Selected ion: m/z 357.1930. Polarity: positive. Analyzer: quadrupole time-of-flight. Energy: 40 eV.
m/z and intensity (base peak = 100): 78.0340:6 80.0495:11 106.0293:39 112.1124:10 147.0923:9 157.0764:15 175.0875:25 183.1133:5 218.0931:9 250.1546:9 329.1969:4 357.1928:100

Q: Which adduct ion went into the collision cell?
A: [M+H]+
Q: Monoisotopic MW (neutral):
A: 356.1848
Q: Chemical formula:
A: C19H24N4O3
Q: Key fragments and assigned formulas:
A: 175.0875 C10H11N2O+; 157.0764 C10H9N2+; 112.1124 C7H14N+; 106.0293 C6H4NO+; 80.0495 C5H6N+
Q: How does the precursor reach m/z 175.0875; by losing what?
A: C9H14N2O2
Q: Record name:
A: 3-[1-(pyridine-4-carbonyl)pyrrolidin-3-yl]-1,3-diazaspiro[4.6]undecane-2,4-dione
Q: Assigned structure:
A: O=C(c1ccncc1)N1CCC(N2C(=O)NC3(CCCCCC3)C2=O)C1
